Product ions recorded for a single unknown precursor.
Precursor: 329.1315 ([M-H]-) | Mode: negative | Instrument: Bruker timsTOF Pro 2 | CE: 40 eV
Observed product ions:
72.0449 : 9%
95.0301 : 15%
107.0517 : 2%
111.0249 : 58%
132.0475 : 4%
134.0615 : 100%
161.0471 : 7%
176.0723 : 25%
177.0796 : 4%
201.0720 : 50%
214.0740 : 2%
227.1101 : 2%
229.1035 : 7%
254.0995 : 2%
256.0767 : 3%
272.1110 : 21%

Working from [M-H]-: M = 329.1315 + 1.0073 = 330.1388 Da.
Formula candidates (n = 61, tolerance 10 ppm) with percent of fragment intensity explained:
C11H19FN8OS +0.4 ppm, 98%
C18H19FN2O3 +2.4 ppm, 99%
C14H18N8S +3.8 ppm, 92%
C12H20FN6O2P +5.6 ppm, 100%
C21H18N2O2 +5.9 ppm, 95%
Equal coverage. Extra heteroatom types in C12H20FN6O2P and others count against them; C18H19FN2O3 stands (+2.4 ppm, RDBE 10).
Here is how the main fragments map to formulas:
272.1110 C16H15FNO2-, loss of C2H3NO
201.0720 C13H10FO-, loss of C5H8N2O2
176.0723 C10H10NO2-, loss of C8H8FNO
134.0615 C8H8NO-, loss of C10H10FNO2
111.0249 C6H4FO-, loss of C12H14N2O2
95.0301 C6H4F-, loss of C12H14N2O3
72.0449 C3H6NO-, loss of C15H12FNO2
Structural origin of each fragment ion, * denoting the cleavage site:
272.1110 *CC(=O)NCc1ccc(Oc2ccc(F)cc2)c(C)c1
201.0720 *c1ccc(Oc2ccc(F)cc2)c(C)c1
176.0723 *CC(=O)NCc1ccc(O*)c(C)c1
134.0615 *NCc1ccc(O*)c(C)c1
Final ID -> c1(Oc2ccc(CNC(=O)CC(=O)NC)cc2C)ccc(F)cc1 | C18H19FN2O3
